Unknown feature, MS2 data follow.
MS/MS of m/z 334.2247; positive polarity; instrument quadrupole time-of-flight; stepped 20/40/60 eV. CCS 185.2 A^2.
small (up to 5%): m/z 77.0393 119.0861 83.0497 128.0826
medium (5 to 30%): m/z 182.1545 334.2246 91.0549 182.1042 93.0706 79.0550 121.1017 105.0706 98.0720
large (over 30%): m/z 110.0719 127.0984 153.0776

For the [M+H]+ case the neutral comes to 334.2247 - 1.0073 = 333.2174 Da.
Against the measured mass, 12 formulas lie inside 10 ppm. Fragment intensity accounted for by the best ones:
C17H27N5O2 +2.8 ppm, 100%
C12H28ClN9 +5.4 ppm, 91%
C12H25F2N9 -8.0 ppm, 98%
Explained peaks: C17H27N5O2 ties C12H25F2N9. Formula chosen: C17H27N5O2 (+2.8 ppm, RDBE 7).
My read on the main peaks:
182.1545 C11H20NO+, loss of C6H8N4O
153.0776 C6H9N4O+, loss of C11H19NO
127.0984 C5H11N4+, loss of C12H17NO2
110.0719 C5H8N3+, loss of C12H20N2O2
91.0549 C7H7+, loss of C10H21N5O2
Substructures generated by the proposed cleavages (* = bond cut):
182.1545 *N1CC2(CCC2)C1C1CCOCC1
153.0776 *C(=O)NCc1n[nH]c(CC)n1
127.0984 *NCc1n[nH]c(CC)n1
110.0719 *Cc1n[nH]c(CC)n1
Formula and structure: C17H27N5O2; CCc1nc(CNC(=O)N2CC3(CCC3)C2C2CCOCC2)n[nH]1
